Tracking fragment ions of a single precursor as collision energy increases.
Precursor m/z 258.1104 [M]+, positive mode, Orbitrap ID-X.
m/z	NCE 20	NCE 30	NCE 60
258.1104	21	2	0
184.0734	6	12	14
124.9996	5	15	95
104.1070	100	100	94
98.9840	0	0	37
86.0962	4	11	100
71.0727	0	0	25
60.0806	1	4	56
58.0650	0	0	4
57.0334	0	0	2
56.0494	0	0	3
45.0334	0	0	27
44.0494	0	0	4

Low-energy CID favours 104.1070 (C5H14NO+), whereas high-energy CID favours 86.0962 (C5H12N+).
FORMULA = C8H21NO6P+
CLASS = Glycerophospholipids / Glycerophosphocholines
NP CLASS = Fatty acids / Glycerophospholipids
SMILES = C[N+](C)(C)CCOP(=O)(O)OCC(O)CO
NAME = Choline Alfoscerate
